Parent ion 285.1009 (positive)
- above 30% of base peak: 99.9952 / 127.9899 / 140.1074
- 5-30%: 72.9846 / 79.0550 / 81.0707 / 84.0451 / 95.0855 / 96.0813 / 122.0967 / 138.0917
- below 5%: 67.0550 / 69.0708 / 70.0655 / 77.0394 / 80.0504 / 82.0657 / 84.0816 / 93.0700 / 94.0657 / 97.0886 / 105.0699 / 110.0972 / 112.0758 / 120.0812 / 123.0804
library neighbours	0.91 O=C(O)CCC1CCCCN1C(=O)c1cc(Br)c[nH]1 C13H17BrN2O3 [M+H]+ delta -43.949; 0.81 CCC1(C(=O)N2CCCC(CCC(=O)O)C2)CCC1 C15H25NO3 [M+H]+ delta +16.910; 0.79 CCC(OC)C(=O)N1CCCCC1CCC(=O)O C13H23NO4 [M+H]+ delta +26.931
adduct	[M+H]+
formula	C13H17ClN2O3
smiles	O=C(O)CCC1CCCCN1C(=O)c1cc(Cl)c[nH]1
instrument	Bruker timsTOF Pro 2
collision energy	60 eV
ccs	162.3
